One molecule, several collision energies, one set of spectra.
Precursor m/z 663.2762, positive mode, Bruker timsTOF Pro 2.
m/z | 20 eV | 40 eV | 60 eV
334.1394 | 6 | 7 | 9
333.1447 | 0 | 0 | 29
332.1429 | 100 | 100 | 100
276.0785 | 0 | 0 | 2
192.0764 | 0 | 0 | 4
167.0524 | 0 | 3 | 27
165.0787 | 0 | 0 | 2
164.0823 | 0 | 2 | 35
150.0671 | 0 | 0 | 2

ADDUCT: [2M+H]+
FRAGMENTS: 332.1429 C17H22N3O2S+; 167.0524 C9H11OS+; 164.0823 C8H10N3O+
FORMULA: C17H21N3O2S
SMILES: Cn1nc2c(cc1=O)CN(C(=O)c1ccc(C(C)(C)C)s1)CC2
